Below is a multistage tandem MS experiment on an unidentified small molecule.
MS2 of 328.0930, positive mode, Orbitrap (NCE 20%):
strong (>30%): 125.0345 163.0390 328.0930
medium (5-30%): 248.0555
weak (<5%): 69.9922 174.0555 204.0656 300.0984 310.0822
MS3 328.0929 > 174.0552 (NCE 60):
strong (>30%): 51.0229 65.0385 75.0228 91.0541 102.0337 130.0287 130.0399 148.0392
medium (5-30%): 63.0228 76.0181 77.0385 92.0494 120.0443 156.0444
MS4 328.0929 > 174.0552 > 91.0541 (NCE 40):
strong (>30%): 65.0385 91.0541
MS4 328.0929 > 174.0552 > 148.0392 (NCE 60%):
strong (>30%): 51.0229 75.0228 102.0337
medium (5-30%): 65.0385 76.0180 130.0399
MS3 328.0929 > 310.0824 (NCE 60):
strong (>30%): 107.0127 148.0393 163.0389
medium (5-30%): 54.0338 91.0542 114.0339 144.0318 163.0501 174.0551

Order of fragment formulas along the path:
C16H14N3O5+ -(C6H6N2O3)-> C10H8NO2+ -(C3HNO2)-> C7H7+
C16H14N3O5+ -(C6H6N2O3)-> C10H8NO2+ -(C2H2)-> C8H6NO2+
C16H14N3O5+ -(H2O)-> C16H12N3O4+
- Precursor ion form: [M+H]+
- Based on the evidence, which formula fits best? C16H13N3O5
- Structure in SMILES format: Cc1cc(NC(=O)c2cc(-c3ccc4c(c3)OCCO4)on2)no1
